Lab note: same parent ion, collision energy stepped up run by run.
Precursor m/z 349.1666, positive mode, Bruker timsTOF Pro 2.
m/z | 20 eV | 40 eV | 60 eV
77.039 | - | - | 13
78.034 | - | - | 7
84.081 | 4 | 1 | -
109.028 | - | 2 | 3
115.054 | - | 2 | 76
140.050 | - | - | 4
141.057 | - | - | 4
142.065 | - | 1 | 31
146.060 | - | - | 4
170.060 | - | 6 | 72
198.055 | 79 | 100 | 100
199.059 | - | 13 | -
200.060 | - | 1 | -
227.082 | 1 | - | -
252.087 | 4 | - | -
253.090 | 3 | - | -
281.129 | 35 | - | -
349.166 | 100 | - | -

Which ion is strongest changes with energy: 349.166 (C20H21N4O2+) at the low end, 198.055 (C12H8NO2+) at the high end.
1. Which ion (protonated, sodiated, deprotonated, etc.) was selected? [M+H]+
2. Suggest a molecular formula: C20H20N4O2
3. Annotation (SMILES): O=C(c1cccnc1Oc1ccccc1)N1CCCC(n2cccn2)C1
